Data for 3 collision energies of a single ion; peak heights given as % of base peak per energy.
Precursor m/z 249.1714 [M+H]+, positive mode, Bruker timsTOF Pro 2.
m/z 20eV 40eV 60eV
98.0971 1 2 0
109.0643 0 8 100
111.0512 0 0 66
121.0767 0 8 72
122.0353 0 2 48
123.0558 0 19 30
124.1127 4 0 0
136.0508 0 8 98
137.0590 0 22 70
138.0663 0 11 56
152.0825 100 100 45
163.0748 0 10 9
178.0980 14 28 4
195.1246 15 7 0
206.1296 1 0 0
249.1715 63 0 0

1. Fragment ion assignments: 195.1246 C9H15N4O+, 178.0980 C9H12N3O+, 152.0825 C7H10N3O+, 138.0663 C6H8N3O+, 137.0590 C6H7N3O+, 136.0508 C6H6N3O+, 123.0558 C6H7N2O+, 122.0353 C5H4N3O+
2. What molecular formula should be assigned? C13H20N4O
3. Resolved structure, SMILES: COc1ccc(N2CCN(CC3CC3)CC2)nn1
4. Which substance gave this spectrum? 3-[4-(cyclopropylmethyl)piperazin-1-yl]-6-methoxypyridazine
